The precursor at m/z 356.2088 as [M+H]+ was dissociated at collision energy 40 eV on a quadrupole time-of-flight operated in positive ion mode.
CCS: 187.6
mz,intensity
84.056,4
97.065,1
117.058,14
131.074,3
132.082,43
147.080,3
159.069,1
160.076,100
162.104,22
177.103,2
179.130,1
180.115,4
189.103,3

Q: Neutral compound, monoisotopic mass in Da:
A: 355.2008
Q: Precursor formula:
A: C19H26N5O2+
Q: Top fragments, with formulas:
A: 162.104 C9H12N3+; 160.076 C10H10NO+; 132.082 C9H10N+
Q: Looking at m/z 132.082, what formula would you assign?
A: C9H10N+
Q: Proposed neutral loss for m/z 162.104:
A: C10H14N2O2
Q: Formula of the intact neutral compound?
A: C19H25N5O2
Q: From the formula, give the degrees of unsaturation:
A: 10
Q: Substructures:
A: amide, alcohol, pyridine
Q: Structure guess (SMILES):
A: n1cn(C)c(C2CC(O)C(CNC(=O)c3ccc(C)nc3C3CC3)C2)n1
